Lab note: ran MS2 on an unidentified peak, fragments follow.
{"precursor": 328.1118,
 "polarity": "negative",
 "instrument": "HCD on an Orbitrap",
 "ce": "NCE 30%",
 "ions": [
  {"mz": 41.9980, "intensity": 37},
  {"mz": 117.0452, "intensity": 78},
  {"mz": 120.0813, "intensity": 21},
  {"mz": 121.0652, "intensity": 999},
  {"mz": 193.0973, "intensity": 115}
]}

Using [M-H]-, the arithmetic 328.1118 + 1.0073 gives 329.1191 Da for M.
formula_candidates=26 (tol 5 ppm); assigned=C17H19N3O2S; error=-2.2 ppm; rdbe=10
Interpretation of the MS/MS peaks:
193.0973 C10H13N2O2-, loss of C7H5NS
121.0652 C8H9O-, loss of C9H9N3OS
41.9980 CNO-, loss of C16H18N2OS; cyanate
Matched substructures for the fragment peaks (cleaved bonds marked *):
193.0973 *NNC(=O)COc1cc(C)ccc1C
121.0652 *Oc1cc(C)ccc1C
Final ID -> Cc1ccc(C)c(OCC(=O)NNC(=S)Nc2ccccc2)c1 | C17H19N3O2S
